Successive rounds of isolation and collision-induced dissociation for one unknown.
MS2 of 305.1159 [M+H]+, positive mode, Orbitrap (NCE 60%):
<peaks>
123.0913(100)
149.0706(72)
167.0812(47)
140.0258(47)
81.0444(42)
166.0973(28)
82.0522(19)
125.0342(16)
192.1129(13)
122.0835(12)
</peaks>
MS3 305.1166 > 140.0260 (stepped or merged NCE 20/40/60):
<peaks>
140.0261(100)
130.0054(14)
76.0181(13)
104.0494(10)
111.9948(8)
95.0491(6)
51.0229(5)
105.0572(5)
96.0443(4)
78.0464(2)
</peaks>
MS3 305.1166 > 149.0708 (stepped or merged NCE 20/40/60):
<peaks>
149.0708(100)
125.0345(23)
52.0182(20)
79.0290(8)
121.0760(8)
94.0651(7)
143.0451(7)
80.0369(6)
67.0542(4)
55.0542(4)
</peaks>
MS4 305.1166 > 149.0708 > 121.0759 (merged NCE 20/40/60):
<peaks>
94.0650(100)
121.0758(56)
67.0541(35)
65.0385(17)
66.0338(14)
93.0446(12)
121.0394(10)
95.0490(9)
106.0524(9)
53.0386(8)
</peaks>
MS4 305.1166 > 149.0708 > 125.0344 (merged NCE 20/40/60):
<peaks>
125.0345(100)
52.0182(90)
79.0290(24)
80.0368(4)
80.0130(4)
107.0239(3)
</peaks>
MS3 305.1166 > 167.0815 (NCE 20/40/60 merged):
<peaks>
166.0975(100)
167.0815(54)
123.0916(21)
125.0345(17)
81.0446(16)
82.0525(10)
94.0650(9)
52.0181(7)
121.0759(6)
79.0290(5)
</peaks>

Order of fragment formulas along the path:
C15H18ClN4O+ -(C8H11N3O)-> C7H7ClN+
C15H18ClN4O+ -(C7H9ClN2)-> C8H9N2O+ -(CO)-> C7H9N2+
{"formula": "C15H17ClN4O", "smiles": "CC(NC(=O)c1cnc2n1CCCC2)c1ccc(Cl)cn1"}
